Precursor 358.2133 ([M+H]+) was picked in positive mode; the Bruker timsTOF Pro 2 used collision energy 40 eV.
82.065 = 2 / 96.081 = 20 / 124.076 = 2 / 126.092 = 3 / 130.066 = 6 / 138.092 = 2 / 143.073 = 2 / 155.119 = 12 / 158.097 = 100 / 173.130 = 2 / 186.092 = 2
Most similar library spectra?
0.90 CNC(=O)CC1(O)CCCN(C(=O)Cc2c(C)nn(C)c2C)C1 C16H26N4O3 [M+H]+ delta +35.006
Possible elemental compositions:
C20H27N3O3 (+2.2 ppm), C14H29F2N3O5 (-4.2 ppm), C18H24FN7 (-4.8 ppm), C15H33FNO5P (-5.6 ppm); 41 CHNOPSFCl formulas within 10 ppm
Based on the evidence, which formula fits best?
C20H27N3O3
Formula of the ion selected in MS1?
C20H28N3O3+
Predicted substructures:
amide; alcohol; benzene ring; indole; piperidine
Resolved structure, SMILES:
CCn1cc(CC(=O)N2CCCC(O)(CC(=O)NC)C2)c2ccccc21
Record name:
2-{1-[2-(1-ethyl-1H-indol-3-yl)acetyl]-3-hydroxypiperidin-3-yl}-N-methylacetamide
